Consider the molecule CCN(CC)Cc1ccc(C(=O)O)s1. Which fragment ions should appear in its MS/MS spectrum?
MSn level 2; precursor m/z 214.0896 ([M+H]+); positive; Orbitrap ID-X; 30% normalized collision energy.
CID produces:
strong (>30%): 141.0002 [C6H5O2S+]
medium (5-30%): 97.0103 [C5H5S+] 113.0052 [C5H5OS+]
weak (<5%): 72.0805 [C4H10N+]
